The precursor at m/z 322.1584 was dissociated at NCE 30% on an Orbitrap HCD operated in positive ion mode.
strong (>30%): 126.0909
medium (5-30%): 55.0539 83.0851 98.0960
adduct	[M+H]+
formula	C16H23N3O2S
precursor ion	C16H24N3O2S+
fragments	126.0909 C7H12NO+, 98.0960 C6H12N+, 83.0851 C6H11+, 55.0539 C4H7+
smiles	O=C(c1cccs1)N1CCN(C(=O)N2CCCCCC2)CC1
